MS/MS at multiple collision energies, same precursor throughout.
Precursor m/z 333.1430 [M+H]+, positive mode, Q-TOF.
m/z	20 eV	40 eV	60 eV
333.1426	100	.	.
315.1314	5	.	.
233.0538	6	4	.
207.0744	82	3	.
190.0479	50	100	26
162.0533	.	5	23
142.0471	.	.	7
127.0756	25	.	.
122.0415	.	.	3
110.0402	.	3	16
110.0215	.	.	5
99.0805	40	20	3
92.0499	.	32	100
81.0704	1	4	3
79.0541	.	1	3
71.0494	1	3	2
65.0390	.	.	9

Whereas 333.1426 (C15H20F3N2O3+) is the most intense fragment under gentle conditions, 92.0499 (C6H6N+) prevails under harsh ones.
Which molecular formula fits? C15H19F3N2O3. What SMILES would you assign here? CC1OCCCC1C(=O)NCc1cccnc1OCC(F)(F)F. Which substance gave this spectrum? 2-methyl-N-{[2-(2,2,2-trifluoroethoxy)pyridin-3-yl]methyl}oxane-3-carboxamide.
